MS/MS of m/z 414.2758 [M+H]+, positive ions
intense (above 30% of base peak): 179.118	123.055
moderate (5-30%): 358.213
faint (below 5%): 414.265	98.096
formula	C24H35N3O3
groups	amide; benzene ring; pyrazole
smiles	CCOc1ccc(C2(CNC(=O)c3c(C)nn(C(C)(C)C)c3C)CCOCC2)cc1
instrument	Orbitrap ID-X
collision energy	NCE 20
